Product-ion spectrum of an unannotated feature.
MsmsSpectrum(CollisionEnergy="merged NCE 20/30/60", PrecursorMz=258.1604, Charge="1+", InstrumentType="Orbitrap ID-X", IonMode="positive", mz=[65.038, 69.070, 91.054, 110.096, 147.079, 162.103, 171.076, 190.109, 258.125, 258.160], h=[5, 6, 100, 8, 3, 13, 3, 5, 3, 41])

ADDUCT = [M+H]+
FORMULA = C15H19N3O
SMILES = c1ccc(CNc2nnc(CC3CCCC3)o2)cc1
